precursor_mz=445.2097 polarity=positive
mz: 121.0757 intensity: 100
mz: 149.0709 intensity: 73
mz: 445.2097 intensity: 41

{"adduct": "[M+H]+", "formula": "C23H24N8O2", "fragments": "149.0709 C8H9N2O+; 121.0757 C7H9N2+", "smiles": "O=C(Nc1ccc2[nH]nc(NC(=O)C3CCn4ccnc4C3)c2c1)C1CCn2ccnc2C1", "instrument": "Orbitrap ID-X", "collision_energy": "NCE 15/20/60 merged"}
